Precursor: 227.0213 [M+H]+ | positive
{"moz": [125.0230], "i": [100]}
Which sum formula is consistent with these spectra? C9H7ClN2O3. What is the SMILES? O=C(O)c1ccc(Cn2cc(Cl)cn2)o1. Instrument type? Orbitrap ID-X. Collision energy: NCE 15.
